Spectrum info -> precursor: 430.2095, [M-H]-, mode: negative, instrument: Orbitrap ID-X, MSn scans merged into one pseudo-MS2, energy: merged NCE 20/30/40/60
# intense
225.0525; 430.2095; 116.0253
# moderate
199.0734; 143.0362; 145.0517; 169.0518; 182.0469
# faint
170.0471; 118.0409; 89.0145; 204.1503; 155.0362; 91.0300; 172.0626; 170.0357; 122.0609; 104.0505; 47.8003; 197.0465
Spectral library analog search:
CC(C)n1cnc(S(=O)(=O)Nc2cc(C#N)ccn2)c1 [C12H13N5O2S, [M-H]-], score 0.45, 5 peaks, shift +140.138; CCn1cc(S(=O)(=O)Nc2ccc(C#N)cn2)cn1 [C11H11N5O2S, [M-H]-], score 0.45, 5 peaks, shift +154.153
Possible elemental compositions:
C12H31FN9O5P (-0.5 ppm), C15H30N9O4P (+2.2 ppm), C22H25N9O (-3.3 ppm), C14H34FN7O3S2 (+4.4 ppm); 49 CHNOPSFCl formulas within 5 ppm
Elemental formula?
C22H25N9O
Formula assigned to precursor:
C22H24N9O-
Peak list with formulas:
225.0525 C10H5N6O-, 199.0734 C9H7N6-, 182.0469 C9H4N5-, 169.0518 C9H5N4-, 116.0253 C6H2N3-
Anyone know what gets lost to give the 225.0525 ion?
C12H19N3
Compound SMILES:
c12cc[nH]c1ncnc2Nc1cn[nH]c1C(=O)Nc1ccc(CN2CCN(C)CC2)cc1
